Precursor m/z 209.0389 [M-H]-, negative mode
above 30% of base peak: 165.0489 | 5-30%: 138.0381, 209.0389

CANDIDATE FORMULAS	C9H10N2O2S (-0.6 ppm), C8H12ClFO3 (+1.3 ppm), C7H4F2N6 (-1.8 ppm), C17H6 (-3.7 ppm), C6H8F2N2O4 (+4.6 ppm); 7 CHNOPSFCl formulas within 5 ppm
FORMULA	C9H10N2O2S
PRECURSOR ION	C9H9N2O2S-
NAME	6-Ethyl-2-methylimidazo[2,1-b]thiazole-5-carboxylic acid
SMILES	CCc1nc2sc(C)cn2c1C(=O)O
INSTRUMENT	Orbitrap ID-X
COLLISION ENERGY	NCE 20
